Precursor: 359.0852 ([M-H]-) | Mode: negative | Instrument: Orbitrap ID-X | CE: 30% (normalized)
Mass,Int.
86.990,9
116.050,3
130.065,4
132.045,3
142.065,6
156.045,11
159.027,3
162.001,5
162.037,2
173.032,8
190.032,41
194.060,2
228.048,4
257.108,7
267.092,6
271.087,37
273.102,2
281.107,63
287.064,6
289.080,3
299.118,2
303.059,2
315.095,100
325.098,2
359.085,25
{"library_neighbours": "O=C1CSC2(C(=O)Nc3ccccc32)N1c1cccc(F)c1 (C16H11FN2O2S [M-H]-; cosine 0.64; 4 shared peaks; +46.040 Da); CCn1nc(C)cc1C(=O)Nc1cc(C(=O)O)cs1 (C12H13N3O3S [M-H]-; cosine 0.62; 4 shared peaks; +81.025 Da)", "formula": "C21H16N2O2S", "rdbe": "15", "smiles": "C12(SC(C)C(=O)N1c1ccc3ccccc3c1)C(=O)Nc1ccccc12"}
